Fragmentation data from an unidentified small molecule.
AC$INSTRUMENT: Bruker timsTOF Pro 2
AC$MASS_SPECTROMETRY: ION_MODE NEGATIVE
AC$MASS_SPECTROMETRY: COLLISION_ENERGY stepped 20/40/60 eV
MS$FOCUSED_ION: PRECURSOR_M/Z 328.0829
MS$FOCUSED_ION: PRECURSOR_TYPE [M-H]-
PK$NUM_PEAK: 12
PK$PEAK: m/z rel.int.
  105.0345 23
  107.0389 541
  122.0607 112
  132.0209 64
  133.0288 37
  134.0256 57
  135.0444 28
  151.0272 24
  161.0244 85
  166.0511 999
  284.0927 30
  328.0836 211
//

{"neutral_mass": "329.0899", "formula": "C17H15NO6", "groups": "carboxylic acid, amide, methoxy, benzene ring", "smiles": "COc1ccc(NC(=O)Cc2ccc3c(c2)OCO3)c(C(=O)O)c1"}
